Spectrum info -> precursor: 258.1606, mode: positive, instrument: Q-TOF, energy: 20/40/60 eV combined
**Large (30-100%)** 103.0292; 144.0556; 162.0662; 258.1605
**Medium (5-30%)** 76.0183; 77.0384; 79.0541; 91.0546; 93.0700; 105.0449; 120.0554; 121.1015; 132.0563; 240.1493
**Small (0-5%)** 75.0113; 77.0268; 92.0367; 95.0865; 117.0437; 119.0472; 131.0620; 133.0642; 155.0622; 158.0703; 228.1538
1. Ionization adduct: [M+H-H2O]+
2. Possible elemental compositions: C15H21N3O2 (+1.9 ppm), C12H22FN3O3 (-2.3 ppm), C14H26ClNO2 (-4.8 ppm), C10H22ClN7 (+5.0 ppm), C10H21F4N3O (+6.6 ppm); 8 CHNOPSFCl formulas within 10 ppm
3. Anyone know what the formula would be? C15H21N3O2
4. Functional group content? alcohol, nitrile, pyridine
5. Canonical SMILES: N#Cc1ccc(NC(CO)C(O)C2CCCCC2)nc1
